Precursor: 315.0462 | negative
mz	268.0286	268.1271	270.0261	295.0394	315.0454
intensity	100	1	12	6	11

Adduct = [M-H]-
Formula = C15H10ClFN4O
Fragments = 295.0394 C15H8ClN4O-
Smiles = O=C(Nc1ccc(Cl)cc1F)c1ccc(-n2cncn2)cc1
Instrument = Bruker timsTOF Pro 2
Collision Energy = 20 eV
Ccs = 171.2
